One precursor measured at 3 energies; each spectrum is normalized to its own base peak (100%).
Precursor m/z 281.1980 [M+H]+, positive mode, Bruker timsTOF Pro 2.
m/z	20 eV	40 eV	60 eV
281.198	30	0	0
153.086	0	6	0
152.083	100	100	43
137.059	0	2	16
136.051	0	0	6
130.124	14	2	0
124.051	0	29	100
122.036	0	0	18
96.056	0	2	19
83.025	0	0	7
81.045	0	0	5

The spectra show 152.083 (C7H10N3O+) as the strongest signal at low energy, with 124.051 (C5H6N3O+) taking its place at high energy.
Question: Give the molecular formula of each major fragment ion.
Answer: 152.083 C7H10N3O+; 137.059 C8H9O2+; 130.124 C7H16NO+; 124.051 C5H6N3O+; 122.036 C5H4N3O+; 96.056 C4H6N3+
Question: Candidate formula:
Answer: C14H24N4O2
Question: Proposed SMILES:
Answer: CCc1cc(NC(=O)N2CCOC(C)(CC)C2)n(C)n1
